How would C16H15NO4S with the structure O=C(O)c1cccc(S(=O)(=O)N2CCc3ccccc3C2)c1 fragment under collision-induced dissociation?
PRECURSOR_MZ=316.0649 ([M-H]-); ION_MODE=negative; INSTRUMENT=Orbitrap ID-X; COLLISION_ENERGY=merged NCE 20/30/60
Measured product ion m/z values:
DOMINANT, over 30% | 63.962 [O2S-] 64.970 [HO2S-] 196.043 [C9H10NO2S-]
INTERMEDIATE, 5 to 30% | 141.001 [C6H5O2S-] 272.074 [C15H14NO2S-] 316.064 [C16H14NO4S-]
MINOR, up to 5% | 130.066 [C9H8N-]
